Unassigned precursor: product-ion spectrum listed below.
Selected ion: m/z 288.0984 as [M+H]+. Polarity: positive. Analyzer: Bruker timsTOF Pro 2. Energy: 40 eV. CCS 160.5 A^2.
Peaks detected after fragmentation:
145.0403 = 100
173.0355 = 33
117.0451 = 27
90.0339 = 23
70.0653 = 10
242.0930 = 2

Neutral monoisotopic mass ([M+H]+): 288.0984 - 1.0073 = 287.0911 Da
At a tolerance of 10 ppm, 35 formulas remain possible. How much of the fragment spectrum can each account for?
C14H13N3O4 +1.8 ppm, 100%
C12H18NO5P -4.0 ppm, 100%
C13H18ClNO4 -4.6 ppm, 100%
C8H14N7O3P +5.4 ppm, 100%
C12H10FN7O -6.8 ppm, 100%
Equal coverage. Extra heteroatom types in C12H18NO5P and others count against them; C14H13N3O4 stands (+1.8 ppm, RDBE 10).
Fragment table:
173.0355 C9H5N2O2+, loss of C5H9NO2
145.0403 C8H5N2O+, loss of C6H9NO3
117.0451 C7H5N2+, loss of C7H9NO4
90.0339 C6H4N+, loss of C8H10N2O4
70.0653 C4H8N+, loss of C10H6N2O4; pyrrolinium (proline/pyrrolidine immonium)
Confirmed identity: 1-(4-oxo-3,4-dihydrophthalazine-1-carbonyl)pyrrolidine-2-carboxylic acid, C14H13N3O4, O=C(O)C1CCCN1C(=O)c1n[nH]c(=O)c2ccccc12
